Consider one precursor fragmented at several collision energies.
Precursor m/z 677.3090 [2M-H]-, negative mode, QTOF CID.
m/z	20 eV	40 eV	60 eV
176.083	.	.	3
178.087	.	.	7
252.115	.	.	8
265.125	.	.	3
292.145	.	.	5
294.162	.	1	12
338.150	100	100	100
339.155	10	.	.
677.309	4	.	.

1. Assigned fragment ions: 338.150 C19H20N3O3-, 294.162 C18H20N3O-
2. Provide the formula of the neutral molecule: C19H21N3O3
3. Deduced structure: CC(Cc1ccc(NC(=O)C2CCc3ncncc3C2)cc1)C(=O)O
4. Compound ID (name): 2-methyl-3-[4-(5,6,7,8-tetrahydroquinazoline-6-amido)phenyl]propanoic acid
